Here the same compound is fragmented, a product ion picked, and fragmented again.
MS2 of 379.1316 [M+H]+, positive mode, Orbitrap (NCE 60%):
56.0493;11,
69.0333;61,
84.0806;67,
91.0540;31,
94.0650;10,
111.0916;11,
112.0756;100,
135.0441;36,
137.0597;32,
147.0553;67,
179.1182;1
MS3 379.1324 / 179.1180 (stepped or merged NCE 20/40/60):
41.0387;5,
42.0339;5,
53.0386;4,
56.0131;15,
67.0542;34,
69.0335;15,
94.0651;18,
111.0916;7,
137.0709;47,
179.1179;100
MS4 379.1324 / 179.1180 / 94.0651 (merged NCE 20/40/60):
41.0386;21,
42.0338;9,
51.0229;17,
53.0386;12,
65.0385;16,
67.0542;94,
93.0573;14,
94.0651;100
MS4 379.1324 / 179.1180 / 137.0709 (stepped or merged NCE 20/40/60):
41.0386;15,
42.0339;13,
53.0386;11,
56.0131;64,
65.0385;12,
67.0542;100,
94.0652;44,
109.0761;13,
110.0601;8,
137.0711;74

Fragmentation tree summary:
C18H23N2O5S+, minus C8H8O4S gives C10H15N2O+, minus C4H7NO gives C6H8N+
C18H23N2O5S+, minus C8H8O4S gives C10H15N2O+, minus C3H6 gives C7H9N2O+
FORMULA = C18H22N2O5S
SMILES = O=C(NS(=O)(=O)c1ccc2c(c1)CCO2)C1CCN(C(=O)C2CC2)CC1
